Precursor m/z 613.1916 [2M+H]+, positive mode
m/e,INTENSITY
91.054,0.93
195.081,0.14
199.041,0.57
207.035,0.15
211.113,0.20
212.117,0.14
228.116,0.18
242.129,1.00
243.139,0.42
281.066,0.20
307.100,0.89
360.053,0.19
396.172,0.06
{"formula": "C16H18O4S", "smiles": "COc1cc(C)c(S(=O)(=O)Cc2ccccc2)cc1OC", "instrument": "Bruker timsTOF Pro 2", "collision_energy": "stepped 20/40/60 eV", "ccs": "229.5"}
